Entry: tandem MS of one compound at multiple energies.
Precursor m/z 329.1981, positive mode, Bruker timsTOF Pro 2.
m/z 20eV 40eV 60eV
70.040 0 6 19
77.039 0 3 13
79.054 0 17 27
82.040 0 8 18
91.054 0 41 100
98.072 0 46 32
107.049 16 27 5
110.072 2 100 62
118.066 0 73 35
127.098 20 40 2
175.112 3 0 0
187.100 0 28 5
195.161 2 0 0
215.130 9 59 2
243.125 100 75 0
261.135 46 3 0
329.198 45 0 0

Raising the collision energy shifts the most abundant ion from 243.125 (C13H15N4O+) to 91.054 (C7H7+).
{"adduct": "[M+H]+", "fragments": "261.135 C13H17N4O2+; 243.125 C13H15N4O+; 215.130 C12H15N4+; 187.100 C10H11N4+; 127.098 C5H11N4+; 118.066 C8H8N+; 110.072 C5H8N3+; 107.049 C7H7O+", "formula": "C18H24N4O2", "name": "2-(cyclopentyloxy)-N-[(4-ethyl-4H-1,2,4-triazol-3-yl)methyl]-2-phenylacetamide", "smiles": "CCn1cnnc1CNC(=O)C(OC1CCCC1)c1ccccc1"}
